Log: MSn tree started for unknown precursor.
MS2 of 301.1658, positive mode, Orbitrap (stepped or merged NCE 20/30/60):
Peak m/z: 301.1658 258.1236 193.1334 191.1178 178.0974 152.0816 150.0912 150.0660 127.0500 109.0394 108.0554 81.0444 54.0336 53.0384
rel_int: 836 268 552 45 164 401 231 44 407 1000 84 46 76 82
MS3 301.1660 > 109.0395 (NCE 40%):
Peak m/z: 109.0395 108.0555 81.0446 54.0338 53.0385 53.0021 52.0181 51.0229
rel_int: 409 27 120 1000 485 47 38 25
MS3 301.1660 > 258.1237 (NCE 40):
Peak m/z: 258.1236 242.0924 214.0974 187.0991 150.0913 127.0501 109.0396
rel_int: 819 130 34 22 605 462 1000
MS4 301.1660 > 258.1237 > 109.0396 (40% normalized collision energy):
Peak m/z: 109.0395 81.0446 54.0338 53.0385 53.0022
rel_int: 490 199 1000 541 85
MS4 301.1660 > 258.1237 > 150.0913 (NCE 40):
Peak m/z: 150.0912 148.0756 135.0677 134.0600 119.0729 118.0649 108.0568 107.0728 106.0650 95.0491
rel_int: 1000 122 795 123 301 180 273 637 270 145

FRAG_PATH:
C16H21N4O2+ -(C11H16N2O)-> C5H5N2O+
C16H21N4O2+ -(C2H5N)-> C14H16N3O2+ -(C9H11NO)-> C5H5N2O+
C16H21N4O2+ -(C2H5N)-> C14H16N3O2+ -(C5H4N2O)-> C9H12NO+
adduct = [M+H]+
formula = C16H20N4O2
smiles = COc1cccc(N2CCN(C(=O)c3[nH]ncc3C)CC2)c1
